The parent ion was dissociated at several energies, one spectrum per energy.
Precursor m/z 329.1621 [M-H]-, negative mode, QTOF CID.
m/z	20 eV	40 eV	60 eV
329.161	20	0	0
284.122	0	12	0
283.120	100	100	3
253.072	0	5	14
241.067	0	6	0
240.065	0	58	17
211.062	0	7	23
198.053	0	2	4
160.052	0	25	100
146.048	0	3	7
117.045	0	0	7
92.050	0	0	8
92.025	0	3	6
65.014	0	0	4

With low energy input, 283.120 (C15H15N4O2-) is the prominent product ion; with high energy input, 160.052 (C8H6N3O-) is.
What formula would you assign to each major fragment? 283.120 C15H15N4O2-; 253.072 C13H9N4O2-; 211.062 C11H7N4O-; 160.052 C8H6N3O-. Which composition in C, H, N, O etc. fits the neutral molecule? C17H22N4O3. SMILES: CCCCc1nc(NC(=O)c2cncc(C)c2)c(C(=O)OCC)[nH]1.
